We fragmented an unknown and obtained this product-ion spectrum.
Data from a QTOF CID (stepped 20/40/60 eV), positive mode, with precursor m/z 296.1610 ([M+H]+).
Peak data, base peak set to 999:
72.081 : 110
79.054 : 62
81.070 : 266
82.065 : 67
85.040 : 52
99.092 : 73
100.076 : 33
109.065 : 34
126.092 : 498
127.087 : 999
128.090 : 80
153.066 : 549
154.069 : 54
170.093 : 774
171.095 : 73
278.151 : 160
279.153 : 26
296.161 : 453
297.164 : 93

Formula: C14H21N3O4
Smiles: CC(C)c1cc(NC(=O)NC2CCC(C(=O)O)CC2)no1
